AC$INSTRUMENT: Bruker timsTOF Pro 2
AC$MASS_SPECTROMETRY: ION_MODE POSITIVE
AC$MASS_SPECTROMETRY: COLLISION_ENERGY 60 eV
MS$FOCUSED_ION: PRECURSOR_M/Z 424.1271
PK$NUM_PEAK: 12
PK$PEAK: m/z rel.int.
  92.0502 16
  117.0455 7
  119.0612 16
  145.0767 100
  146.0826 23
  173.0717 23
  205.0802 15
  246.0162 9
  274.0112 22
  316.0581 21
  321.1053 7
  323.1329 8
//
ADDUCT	[M+H]+
FORMULA	C21H21N5OS2
RDBE	14
SMILES	Cc1cccc2nc(CSc3nc(N)c4c5c(sc4n3)CC(C)CC5)cc(=O)n12
